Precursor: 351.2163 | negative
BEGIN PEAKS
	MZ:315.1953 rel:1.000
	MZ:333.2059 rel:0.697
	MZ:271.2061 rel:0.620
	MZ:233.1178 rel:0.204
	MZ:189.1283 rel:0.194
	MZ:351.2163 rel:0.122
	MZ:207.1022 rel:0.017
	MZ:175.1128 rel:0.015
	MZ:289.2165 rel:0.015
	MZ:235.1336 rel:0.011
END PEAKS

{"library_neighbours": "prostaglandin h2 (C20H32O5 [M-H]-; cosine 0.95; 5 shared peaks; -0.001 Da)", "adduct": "[M-H]-", "neutral_mass": "352.2250", "formula": "C20H32O5", "neutral_losses": "H2O (water) to 333.2059; H4O2 (two waters) to 315.1953", "class": "Lipids and lipid-like molecules > Fatty Acyls > Eicosanoids", "smiles": "CCCCCC(O)C=CC1C(O)CC(=O)C1CC=CCCCC(=O)O", "name": "Prostaglandin E2", "reported_from": "Larix sibirica, Populus candicans, among others", "instrument": "Orbitrap ID-X", "collision_energy": "NCE 15%"}
